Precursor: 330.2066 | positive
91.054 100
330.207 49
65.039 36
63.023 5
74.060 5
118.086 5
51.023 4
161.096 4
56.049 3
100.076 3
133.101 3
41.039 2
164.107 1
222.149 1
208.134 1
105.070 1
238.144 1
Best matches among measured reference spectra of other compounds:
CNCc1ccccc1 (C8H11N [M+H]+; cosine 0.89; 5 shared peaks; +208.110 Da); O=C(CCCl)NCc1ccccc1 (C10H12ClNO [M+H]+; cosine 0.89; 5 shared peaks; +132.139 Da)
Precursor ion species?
[M+H]+
Which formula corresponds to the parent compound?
C20H27NO3
Which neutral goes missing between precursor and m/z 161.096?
C9H15NO2
Any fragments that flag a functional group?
91.054 = benzyl/tropylium
Assigned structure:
Cc1ccc(OCC(O)CN(CCO)Cc2ccccc2)c(C)c1
Which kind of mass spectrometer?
Orbitrap ID-X, MSn scans merged into one pseudo-MS2
Which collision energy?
NCE 20/30/40/45/60 merged
